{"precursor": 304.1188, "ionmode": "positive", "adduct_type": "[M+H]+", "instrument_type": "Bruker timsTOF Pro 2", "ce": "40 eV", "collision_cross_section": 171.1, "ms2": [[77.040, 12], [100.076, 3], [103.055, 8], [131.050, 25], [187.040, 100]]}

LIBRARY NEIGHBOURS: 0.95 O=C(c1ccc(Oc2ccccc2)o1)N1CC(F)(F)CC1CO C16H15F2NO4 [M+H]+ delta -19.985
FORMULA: C16H17NO5
FRAGMENTS: 187.040 C11H7O3+, 131.050 C9H7O+, 77.040 C6H5+
GROUPS: amide; alcohol; benzene ring; pyrrolidine; furan
SMILES: O=C(c1ccc(Oc2ccccc2)o1)N1CC(O)CC1CO
NAME: (3S,5S)-5-(hydroxymethyl)-1-(5-phenoxyfuran-2-carbonyl)pyrrolidin-3-ol
